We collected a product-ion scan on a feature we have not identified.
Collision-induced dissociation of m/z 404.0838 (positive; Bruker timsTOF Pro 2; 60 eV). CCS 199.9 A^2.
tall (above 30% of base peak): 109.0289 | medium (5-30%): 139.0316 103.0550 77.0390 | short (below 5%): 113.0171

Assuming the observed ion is [M+H]+, M is 404.0838 - 1.0073 = 403.0765 Da.
Mass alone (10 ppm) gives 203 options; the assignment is C19H18ClN3O3S, error +1.9 ppm, RDBE 12.
Key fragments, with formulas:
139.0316 C8H8Cl+, loss of C11H11N3O3S
109.0289 C6H5O2+, loss of C13H14ClN3OS
103.0550 C8H7+, loss of C11H12ClN3O3S
77.0390 C6H5+, loss of C13H14ClN3O3S; phenyl
Which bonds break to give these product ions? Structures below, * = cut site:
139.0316 *C(C)c1cccc(Cl)c1
109.0289 *C(=O)c1ccoc1C
103.0550 *c1cccc(C(*)C)c1
77.0390 *c1cccc(*)c1
Our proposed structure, Cc1occc1C(=O)Nc1nc(CC(=O)NC(C)c2cccc(Cl)c2)cs1, matches the formula C19H18ClN3O3S.
